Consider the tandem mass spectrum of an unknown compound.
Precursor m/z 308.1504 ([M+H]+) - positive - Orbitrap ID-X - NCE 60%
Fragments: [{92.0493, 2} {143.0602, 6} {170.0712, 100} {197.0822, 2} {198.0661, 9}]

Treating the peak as [M+H]+ leaves a neutral of 308.1504 - 1.0073 = 307.1431 Da.
Mass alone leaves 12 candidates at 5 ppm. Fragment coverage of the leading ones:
C9H18F5N5O -0.1 ppm, 93%
C17H17N5O -0.6 ppm, 100%
C9H21N7O3S +1.5 ppm, 95%
C9H19ClFN9 -1.5 ppm, 93%
C14H18FN5O2 -4.3 ppm, 90%
Since C17H17N5O explains more fragment intensity than any rival, it was chosen (-0.6 ppm, RDBE 12).
Fragment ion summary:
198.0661 C11H8N3O+, loss of C6H10N2
170.0712 C10H8N3+, loss of C7H10N2O
143.0602 C9H7N2+, loss of C8H11N3O
Candidate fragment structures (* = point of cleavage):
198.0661 *C(=O)c1cccc(Nc2ncccn2)c1
170.0712 *c1cccc(Nc2ncccn2)c1
What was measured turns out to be O=C(NCCn1cccc1)c1cccc(Nc2ncccn2)c1, i.e. C17H17N5O.
